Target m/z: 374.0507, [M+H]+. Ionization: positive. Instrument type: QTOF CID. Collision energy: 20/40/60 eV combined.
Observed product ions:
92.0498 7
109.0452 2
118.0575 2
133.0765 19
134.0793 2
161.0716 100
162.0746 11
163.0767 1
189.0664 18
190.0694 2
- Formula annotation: C17H16BrN3O2
- Give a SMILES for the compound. Cc1ccc(NC(=O)Cn2c(=O)n(C)c3ccccc32)c(Br)c1
